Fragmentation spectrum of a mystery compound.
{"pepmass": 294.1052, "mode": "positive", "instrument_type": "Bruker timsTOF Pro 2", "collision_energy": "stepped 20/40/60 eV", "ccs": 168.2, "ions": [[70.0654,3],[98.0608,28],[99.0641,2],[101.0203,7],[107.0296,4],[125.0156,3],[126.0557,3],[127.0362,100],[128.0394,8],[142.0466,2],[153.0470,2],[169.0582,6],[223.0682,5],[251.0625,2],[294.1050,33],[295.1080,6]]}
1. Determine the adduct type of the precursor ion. [M+H]+
2. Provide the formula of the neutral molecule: C14H13F2N3O2
3. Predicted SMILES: CN1CC(c2nc(Cc3ccc(F)cc3F)no2)CC1=O
